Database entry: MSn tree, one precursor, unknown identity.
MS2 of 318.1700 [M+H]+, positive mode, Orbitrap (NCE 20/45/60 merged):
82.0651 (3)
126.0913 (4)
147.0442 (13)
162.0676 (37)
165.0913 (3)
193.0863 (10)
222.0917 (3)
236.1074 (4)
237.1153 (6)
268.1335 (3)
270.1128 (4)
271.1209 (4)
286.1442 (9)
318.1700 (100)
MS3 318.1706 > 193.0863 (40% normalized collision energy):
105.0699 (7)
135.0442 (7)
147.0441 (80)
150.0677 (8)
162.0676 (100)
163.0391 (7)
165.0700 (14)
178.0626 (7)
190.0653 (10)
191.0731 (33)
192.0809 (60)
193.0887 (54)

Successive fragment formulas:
C18H24NO4+ -(C7H11NO)-> C11H13O3+
{"formula": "C18H23NO4", "class": "Organoheterocyclic compounds > Quinolines and derivatives > Benzoquinolines", "smiles": "COc1cc2c(cc1OC)C1C(O)C(OC)C=C3CCN(C2)C31", "name": "Galanthine"}
